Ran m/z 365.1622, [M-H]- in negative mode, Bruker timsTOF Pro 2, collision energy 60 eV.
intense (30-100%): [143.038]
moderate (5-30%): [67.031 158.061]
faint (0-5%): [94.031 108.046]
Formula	C20H22N4O3
Smiles	COc1cc(C(=O)NC2CC(Cn3cccn3)CC2O)c2ccccc2n1
Name	rac-N-[(1R,2R)-2-hydroxy-4-[(1H-pyrazol-1-yl)methyl]cyclopentyl]-2-methoxyquinoline-4-carboxamide
